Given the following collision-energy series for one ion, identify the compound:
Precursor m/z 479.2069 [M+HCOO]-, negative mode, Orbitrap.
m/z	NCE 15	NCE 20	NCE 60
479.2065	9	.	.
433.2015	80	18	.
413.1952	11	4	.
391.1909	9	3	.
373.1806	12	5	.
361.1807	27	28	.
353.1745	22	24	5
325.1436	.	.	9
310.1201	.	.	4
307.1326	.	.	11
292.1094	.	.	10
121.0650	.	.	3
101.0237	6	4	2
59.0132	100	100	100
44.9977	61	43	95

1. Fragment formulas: 433.2015 C24H30FO6-; 413.1952 C24H29O6-; 361.1807 C24H25O3-; 353.1745 C22H25O4-; 59.0132 C2H3O2-; 44.9977 CHO2-
2. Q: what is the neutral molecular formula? C24H31FO6
3. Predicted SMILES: CC(=O)OCC(=O)C1(O)C(C)CC2C3CCC4=CC(=O)C=CC4(C)C3(F)C(O)CC21C
4. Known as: Dexamethasone acetate
